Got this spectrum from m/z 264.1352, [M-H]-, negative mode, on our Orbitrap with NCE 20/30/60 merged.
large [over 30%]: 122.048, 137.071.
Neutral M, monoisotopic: 265.1426
Formula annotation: C13H19N3O3
Major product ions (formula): 137.071 C7H9N2O-, 122.048 C6H6N2O-
2D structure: COc1ccc(NC(=O)NCC2CCCO2)c(C)n1
